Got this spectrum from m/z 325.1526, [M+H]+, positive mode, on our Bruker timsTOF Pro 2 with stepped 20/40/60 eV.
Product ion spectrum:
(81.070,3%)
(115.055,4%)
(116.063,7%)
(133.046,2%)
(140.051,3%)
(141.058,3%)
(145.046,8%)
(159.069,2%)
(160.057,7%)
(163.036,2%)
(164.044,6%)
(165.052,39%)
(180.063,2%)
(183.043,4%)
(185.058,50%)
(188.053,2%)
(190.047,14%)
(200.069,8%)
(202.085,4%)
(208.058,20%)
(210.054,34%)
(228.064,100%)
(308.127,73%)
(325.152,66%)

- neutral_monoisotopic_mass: 324.1449
- State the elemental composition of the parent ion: C17H20F3N2O+
- Label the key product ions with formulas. 308.127 C17H17F3NO+; 228.064 C11H9F3NO+; 185.058 C10H8F3+
- Ion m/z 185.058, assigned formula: C10H8F3+
- What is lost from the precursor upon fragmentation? H3N (ammonia) to 308.127
- What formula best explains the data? C17H19F3N2O
- What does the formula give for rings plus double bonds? 8
- Functional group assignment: amide, primary amine, benzene ring, trifluoromethyl
- Which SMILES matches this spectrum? NC1CC(C(=O)N2CCc3cc(C(F)(F)F)ccc3C2)C2CC12
